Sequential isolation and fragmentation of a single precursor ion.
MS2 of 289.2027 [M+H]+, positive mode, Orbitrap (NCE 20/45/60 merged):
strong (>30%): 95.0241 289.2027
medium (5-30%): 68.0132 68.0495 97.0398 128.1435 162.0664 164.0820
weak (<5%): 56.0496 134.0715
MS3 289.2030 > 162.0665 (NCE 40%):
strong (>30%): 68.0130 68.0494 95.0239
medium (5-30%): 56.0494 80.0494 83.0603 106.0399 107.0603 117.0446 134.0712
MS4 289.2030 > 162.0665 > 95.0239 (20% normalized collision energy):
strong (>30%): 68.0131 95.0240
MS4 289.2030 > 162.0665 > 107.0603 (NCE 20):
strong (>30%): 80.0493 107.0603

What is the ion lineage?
C16H25N4O+ -(C8H17N)-> C8H8N3O+ -(C2HNO)-> C6H7N2+
{"formula": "C16H24N4O", "smiles": "CCC1(C)CCN(C(=O)c2cnc(C3CC3)nc2N)CC1"}
